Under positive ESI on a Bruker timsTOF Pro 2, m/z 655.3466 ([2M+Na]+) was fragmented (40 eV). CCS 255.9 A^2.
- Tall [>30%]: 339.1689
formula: C18H24N2O3
fragments: 339.1689 C18H24N2NaO3+
